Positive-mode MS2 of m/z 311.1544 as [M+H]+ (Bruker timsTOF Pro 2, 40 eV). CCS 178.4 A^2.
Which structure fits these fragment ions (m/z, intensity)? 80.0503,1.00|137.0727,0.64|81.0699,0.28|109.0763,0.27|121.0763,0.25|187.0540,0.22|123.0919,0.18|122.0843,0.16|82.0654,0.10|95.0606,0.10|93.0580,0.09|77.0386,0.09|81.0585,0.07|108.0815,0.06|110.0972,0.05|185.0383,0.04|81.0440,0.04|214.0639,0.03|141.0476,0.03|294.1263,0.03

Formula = C14H22N4O2S
Smiles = n1(C)nc(C2CC2)cc1S(=O)(=O)N1CC(N)C2(CCC2)C1
Name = 6-[(3-cyclopropyl-1-methyl-1H-pyrazol-5-yl)sulfonyl]-6-azaspiro[3.4]octan-8-amine
